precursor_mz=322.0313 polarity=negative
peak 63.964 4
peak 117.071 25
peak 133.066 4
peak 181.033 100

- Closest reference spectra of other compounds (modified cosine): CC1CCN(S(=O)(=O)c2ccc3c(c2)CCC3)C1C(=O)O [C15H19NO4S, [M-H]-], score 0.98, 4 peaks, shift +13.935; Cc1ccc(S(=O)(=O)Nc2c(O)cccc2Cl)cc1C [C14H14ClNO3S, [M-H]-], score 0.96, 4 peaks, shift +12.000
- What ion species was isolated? [M-H]-
- Give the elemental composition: C15H14ClNO3S
- Annotation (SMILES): O=S(=O)(Nc1c(O)cccc1Cl)c1ccc2c(c1)CCC2
- What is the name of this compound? N-(2-chloro-6-hydroxyphenyl)-2,3-dihydro-1H-indene-5-sulfonamide
- MS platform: Bruker timsTOF Pro 2
- Which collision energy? 40 eV
- CCS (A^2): 168.9
